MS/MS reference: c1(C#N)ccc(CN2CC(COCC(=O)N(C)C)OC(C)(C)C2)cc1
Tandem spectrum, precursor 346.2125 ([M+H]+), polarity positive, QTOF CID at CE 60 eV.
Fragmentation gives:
over 30%	116.050 [C8H6N+]
5 to 30%	84.082 [C5H10N+] / 89.040 [C7H5+] / 104.071 [C4H10NO2+]
up to 5%	86.061 [C4H8NO+] / 87.068 [C4H9NO+] / 108.081 [C7H10N+] / 146.082 [C6H12NO3+]
